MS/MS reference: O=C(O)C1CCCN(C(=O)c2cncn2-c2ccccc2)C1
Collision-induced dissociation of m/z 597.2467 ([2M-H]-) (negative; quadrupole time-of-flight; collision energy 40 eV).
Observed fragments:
<mz_array>298.1198 254.1302 186.0686 143.0606</mz_array>
<intensity_array>100 66 7 6</intensity_array>
<annotation>"C16H16N3O3-" "C15H16N3O-" "C10H8N3O-" "C9H7N2-"</annotation>
